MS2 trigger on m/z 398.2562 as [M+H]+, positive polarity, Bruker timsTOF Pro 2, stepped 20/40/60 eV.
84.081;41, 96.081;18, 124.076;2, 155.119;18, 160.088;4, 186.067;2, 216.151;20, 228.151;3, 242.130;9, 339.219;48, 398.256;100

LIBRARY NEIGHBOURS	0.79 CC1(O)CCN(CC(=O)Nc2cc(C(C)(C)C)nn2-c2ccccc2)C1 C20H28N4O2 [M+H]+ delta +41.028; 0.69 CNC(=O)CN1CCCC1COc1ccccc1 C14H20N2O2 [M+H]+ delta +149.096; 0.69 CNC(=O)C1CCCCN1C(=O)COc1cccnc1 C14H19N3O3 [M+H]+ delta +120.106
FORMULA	C22H31N5O2
FRAGMENTS	339.219 C20H27N4O+, 216.151 C13H18N3+, 155.119 C8H15N2O+, 96.081 C6H10N+, 84.081 C5H10N+
SMILES	CNC(=O)C1CCCCN1CC(=O)Nc1cc(C(C)(C)C)nn1-c1ccccc1
NAME	1-{[(3-tert-butyl-1-phenyl-1H-pyrazol-5-yl)carbamoyl]methyl}-N-methylpiperidine-2-carboxamide
